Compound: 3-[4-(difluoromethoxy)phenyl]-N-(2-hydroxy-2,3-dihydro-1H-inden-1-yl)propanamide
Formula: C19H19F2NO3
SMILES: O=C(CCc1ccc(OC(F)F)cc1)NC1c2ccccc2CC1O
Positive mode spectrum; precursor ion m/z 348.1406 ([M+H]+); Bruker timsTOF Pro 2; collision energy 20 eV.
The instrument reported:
| m/z | rel. int. |
|---|---|
| 91.056 | 5 |
| 105.071 | 5 |
| 106.064 | 4 |
| 133.065 | 100 |
| 148.078 | 14 |
| 149.060 | 7 |
| 157.048 | 14 |
| 171.061 | 3 |
| 176.084 | 10 |
| 196.070 | 3 |
| 196.078 | 12 |
| 216.083 | 96 |
CCS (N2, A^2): 258.8
